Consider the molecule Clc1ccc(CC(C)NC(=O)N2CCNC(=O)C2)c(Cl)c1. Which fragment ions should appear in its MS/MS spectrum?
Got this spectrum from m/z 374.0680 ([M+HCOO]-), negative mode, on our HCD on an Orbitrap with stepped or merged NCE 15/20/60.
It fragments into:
strong (>30%): 44.998 328.062 [C14H16Cl2N3O2-]
medium (5-30%): 158.977 [C7H5Cl2-] 168.077 [C7H10N3O2-]
weak (<5%): 41.998 [CNO-] 99.056 [C4H7N2O-]
